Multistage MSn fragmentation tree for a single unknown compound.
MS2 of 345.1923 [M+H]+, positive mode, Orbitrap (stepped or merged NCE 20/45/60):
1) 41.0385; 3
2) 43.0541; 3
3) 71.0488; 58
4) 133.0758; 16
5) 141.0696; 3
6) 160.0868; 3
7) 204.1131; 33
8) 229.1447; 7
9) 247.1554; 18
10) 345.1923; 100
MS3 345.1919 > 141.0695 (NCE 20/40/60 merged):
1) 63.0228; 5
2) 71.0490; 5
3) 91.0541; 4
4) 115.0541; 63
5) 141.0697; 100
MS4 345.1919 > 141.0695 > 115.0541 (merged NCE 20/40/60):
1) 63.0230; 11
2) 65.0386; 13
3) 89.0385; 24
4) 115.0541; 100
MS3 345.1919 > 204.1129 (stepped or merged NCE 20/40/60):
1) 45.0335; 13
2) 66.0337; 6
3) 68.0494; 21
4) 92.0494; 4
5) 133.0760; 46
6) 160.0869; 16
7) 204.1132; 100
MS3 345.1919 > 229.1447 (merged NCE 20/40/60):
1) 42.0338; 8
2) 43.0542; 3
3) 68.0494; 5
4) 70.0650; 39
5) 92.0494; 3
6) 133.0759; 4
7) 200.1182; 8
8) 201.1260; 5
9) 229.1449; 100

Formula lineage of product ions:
C18H25N4O3+ -(C7H11NO2)-> C11H14N3O+
C18H25N4O3+ -(C5H8O3)-> C13H17N4+
Neutral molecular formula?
C18H24N4O3
Annotation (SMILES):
Cc1cc(C(=O)N2CCN(C(=O)C3CCCO3)CC2)nc(C2CC2)n1
